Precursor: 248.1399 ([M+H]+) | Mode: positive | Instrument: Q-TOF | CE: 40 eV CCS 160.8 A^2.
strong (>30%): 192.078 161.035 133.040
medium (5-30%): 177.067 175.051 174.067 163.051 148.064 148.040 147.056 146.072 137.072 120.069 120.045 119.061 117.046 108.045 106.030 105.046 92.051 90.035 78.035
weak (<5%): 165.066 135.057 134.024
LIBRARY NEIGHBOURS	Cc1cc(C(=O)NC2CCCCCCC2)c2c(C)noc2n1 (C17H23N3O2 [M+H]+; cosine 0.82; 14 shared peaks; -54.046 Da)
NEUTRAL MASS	247.1321
FORMULA	C13H17N3O2
FRAGMENTS	192.078 C9H10N3O2+, 161.035 C8H5N2O2+, 133.040 C7H5N2O+
SMILES	Cc1cc(C(=O)NCC(C)C)c2c(C)noc2n1
NAME	3,6-dimethyl-N-(2-methylpropyl)-[1,2]oxazolo[5,4-b]pyridine-4-carboxamide
